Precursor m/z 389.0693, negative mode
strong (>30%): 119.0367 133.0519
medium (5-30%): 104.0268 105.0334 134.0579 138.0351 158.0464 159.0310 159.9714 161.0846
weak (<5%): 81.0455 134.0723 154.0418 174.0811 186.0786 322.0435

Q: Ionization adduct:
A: [M-H]-
Q: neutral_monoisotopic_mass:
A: 390.0763
Q: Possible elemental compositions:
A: C17H16Cl2N6O (+0.8 ppm), C17H17F3O5S (+4.4 ppm), C11H16FN8O3PS (-5.6 ppm), C17H11N8O2P (+5.9 ppm), C16H21ClFN2O2PS (+8.2 ppm); 199 CHNOPSFCl formulas within 10 ppm
Q: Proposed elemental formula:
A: C17H16Cl2N6O
Q: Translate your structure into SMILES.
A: O=C(Cc1nc2ncccn2n1)NC1CCN(c2ccc(Cl)cc2Cl)C1
Q: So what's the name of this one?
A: N-[1-(2,4-dichlorophenyl)pyrrolidin-3-yl]-2-{[1,2,4]triazolo[1,5-a]pyrimidin-2-yl}acetamide
Q: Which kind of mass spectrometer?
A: Bruker timsTOF Pro 2
Q: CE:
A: 40 eV
Q: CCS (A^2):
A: 193.2
